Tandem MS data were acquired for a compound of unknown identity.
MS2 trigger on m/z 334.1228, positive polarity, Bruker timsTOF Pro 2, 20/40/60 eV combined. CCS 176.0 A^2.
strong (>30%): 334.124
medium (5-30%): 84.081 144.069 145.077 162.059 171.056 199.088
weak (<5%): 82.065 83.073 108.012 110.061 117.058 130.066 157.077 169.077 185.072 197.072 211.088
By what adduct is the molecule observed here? [M+H]+
Monoisotopic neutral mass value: 333.1147
Major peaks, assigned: 171.056 C10H7N2O+; 162.059 C6H12NO2S+; 145.077 C9H9N2+
Calculated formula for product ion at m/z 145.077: C9H9N2+
Neutral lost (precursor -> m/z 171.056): C6H13NO2S
Which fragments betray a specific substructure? 84.081 = tetrahydropyridinium (piperidine type)
MolecularFormula: C16H19N3O3S
Putative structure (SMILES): c1(NC(=O)C2CCCN(S(C)(=O)=O)C2)cnc2ccccc2c1
